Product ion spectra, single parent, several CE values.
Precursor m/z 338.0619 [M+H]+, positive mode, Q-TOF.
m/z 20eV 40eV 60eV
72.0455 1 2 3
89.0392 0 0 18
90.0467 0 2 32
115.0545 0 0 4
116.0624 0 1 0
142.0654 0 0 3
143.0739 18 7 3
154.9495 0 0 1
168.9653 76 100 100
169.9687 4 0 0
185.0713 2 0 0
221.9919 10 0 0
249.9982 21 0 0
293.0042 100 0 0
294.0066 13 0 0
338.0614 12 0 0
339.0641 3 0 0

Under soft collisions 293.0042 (C11H10BrN4O+) leads; under hard collisions 168.9653 (C7H6Br+) leads.
Which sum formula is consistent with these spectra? C13H16BrN5O. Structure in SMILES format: C(c1ccc(Br)cc1)n1cc(CNC(=O)N(C)C)nn1. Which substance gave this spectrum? 1-({1-[(4-bromophenyl)methyl]-1H-1,2,3-triazol-4-yl}methyl)-3,3-dimethylurea.
